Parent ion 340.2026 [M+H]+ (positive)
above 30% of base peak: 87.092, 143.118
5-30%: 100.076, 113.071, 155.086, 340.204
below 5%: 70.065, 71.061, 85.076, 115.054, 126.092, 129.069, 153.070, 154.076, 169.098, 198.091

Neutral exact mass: 339.1947. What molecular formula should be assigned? C20H25N3O2. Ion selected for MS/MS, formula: C20H26N3O2+. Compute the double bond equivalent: 10. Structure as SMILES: CCC(=O)N1CCN(C(=O)NCCc2cccc3ccccc23)CC1. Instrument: Bruker timsTOF Pro 2. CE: stepped 20/40/60 eV. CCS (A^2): 177.8.
